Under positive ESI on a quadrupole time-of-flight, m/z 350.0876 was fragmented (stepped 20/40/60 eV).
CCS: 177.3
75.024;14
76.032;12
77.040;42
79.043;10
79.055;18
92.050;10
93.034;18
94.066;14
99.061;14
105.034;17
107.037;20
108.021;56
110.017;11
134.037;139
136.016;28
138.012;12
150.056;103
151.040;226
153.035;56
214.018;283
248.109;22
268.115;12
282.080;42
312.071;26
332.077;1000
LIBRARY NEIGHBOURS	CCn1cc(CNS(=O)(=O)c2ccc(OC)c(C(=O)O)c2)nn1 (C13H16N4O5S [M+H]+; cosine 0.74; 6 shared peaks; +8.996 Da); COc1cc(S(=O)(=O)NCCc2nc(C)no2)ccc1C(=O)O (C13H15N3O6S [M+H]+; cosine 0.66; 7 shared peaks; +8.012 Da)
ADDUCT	[M+H]+
FORMULA	C14H17F2NO5S
GROUPS	carboxylic acid, methoxy, sulfonamide, benzene ring
SMILES	COc1cc(S(=O)(=O)NCC2C(C)(C)C2(F)F)ccc1C(=O)O
